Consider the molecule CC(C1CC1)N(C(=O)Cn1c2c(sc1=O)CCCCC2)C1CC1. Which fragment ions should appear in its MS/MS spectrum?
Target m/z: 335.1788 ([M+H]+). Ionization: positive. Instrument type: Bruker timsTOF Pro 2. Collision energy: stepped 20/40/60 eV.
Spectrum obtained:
ms2 = {93.0706: 4, 98.0065: 3, 154.0696: 81, 182.0646: 53, 210.0598: 100, 267.1170: 17}
